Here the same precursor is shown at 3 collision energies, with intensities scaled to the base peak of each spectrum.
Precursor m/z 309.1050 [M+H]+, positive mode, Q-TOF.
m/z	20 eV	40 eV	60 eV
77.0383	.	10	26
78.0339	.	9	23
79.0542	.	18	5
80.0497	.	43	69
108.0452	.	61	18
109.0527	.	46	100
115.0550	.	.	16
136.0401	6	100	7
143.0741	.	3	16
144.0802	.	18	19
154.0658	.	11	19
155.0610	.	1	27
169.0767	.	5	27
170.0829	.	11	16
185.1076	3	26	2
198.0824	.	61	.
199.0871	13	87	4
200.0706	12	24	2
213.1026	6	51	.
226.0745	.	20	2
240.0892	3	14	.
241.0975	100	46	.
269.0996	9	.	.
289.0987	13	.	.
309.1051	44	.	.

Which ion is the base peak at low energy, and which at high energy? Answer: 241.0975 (C14H13N2O2+) and 109.0527 (C6H7NO+), respectively.
Question: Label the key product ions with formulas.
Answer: 289.0987 C15H14FN2O3+, 241.0975 C14H13N2O2+, 240.0892 C14H12N2O2+, 213.1026 C13H13N2O+, 199.0871 C12H11N2O+, 185.1076 C12H13N2+, 154.0658 C8H9FNO+, 109.0527 C6H7NO+
Question: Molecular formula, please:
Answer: C15H14F2N2O3
Question: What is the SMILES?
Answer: Cc1ccc(NC(=O)c2ccn(C)c(=O)c2)cc1OC(F)F
